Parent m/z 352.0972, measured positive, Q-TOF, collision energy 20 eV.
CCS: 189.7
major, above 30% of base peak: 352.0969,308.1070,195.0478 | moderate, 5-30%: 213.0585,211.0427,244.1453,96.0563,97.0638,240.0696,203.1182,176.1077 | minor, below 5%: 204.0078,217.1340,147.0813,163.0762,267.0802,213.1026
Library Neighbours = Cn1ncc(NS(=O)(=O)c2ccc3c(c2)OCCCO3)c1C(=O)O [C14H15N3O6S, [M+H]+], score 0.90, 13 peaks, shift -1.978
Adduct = [M+H]+
Formula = C15H17N3O5S
Smiles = c1(NS(=O)(=O)c2ccc3c(c2)CC(C)(C)O3)cnn(C)c1C(=O)O
